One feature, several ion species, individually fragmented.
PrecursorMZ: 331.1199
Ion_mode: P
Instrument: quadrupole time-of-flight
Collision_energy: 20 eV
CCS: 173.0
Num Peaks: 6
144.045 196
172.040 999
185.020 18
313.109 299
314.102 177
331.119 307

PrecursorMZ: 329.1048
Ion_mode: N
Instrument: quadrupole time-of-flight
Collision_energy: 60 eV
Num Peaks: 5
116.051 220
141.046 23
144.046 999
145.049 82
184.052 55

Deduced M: 330.1126 from 331.1199 as [M+H]+, 330.1121 from 329.1048 as [M-H]-.
Formula: C19H14N4O2
Fragments: from the [M+H]+ precursor, 313.109 C19H13N4O+, 172.040 C10H6NO2+, 144.045 C9H6NO+
Smiles: O=C(Nc1cccc(-c2ccn[nH]2)c1)c1cc2ccccc2c(=O)[nH]1
